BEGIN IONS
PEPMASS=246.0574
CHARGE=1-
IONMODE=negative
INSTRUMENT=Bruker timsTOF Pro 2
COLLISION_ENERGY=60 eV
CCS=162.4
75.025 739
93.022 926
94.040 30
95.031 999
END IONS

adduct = [M-H]-
candidate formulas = C13H10FNO3 (+0.8 ppm), C10H15Cl2N3 (+1.5 ppm), C13H13NO2S (-8.2 ppm); 24 CHNOPSFCl formulas within 10 ppm
formula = C13H10FNO3
smiles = O=C(O)c1ccc(OCc2ccccc2F)nc1
name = 6-[(2-fluorophenyl)methoxy]pyridine-3-carboxylic acid
